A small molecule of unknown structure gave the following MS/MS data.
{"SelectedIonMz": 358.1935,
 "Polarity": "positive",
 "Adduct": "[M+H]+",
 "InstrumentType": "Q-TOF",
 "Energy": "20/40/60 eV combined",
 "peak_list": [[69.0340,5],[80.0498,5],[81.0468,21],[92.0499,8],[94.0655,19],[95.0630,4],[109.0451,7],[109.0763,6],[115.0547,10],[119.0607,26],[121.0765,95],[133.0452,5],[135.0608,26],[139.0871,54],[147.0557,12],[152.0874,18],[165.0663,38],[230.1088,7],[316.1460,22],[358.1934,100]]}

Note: [M+H]+ assumed; M = 358.1935 - 1.0073 = 357.1862 Da.
46 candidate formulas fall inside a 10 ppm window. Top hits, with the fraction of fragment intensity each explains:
C17H25F2N3O3 -0.5 ppm, 86%
C20H24FN3O2 +2.7 ppm, 93%
C17H28FN3O2S -6.7 ppm, 88%
C13H21F2N9O +7.0 ppm, 76%
C15H27N5O3S +7.7 ppm, 73%
Formula C20H24FN3O2 matches the most product ion signal (+2.7 ppm, 10 rings plus double bonds).
Fragment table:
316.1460 C17H19FN3O2+, loss of propene (C3H6)
165.0663 C8H9N2O2+, loss of C12H16FN
152.0874 C9H11FN+, loss of C11H14N2O2
147.0557 C8H7N2O+, loss of C12H18FNO
139.0871 C7H11N2O+, loss of C13H14FNO
135.0608 C9H8F+, loss of C11H17N3O2
121.0765 C7H9N2+, loss of C13H16FNO2
119.0607 C7H7N2+, loss of C13H18FNO2
94.0655 C6H8N+, loss of C14H17FN2O2
Solution: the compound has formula C20H24FN3O2 and SMILES CC(C)n1nccc1C1OCCC1C(=O)NC1CC1c1ccccc1F.
